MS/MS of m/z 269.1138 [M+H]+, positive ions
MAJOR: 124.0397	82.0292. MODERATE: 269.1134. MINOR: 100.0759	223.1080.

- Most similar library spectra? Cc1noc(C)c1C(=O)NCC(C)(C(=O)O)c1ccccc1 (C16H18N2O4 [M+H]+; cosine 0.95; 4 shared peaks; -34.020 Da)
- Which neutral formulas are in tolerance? C12H22ClFOS (+0.5 ppm), C12H16N2O5 (+2.2 ppm), C10H13FN6O2 (-7.0 ppm), C11H19F2O3P (+9.5 ppm); 23 CHNOPSFCl formulas within 10 ppm
- What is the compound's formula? C12H16N2O5
- Main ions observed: 223.1080 C11H15N2O3+; 124.0397 C6H6NO2+; 100.0759 C5H10NO+; 82.0292 C4H4NO+
- Tentative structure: C(=O)(O)C1CN(C(=O)c2c(C)noc2C)CC(C)O1
- Annotated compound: rac-(2R,6R)-4-(3,5-dimethyl-1,2-oxazole-4-carbonyl)-6-methylmorpholine-2-carboxylic acid
- Which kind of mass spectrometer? Bruker timsTOF Pro 2
- CE: stepped 20/40/60 eV
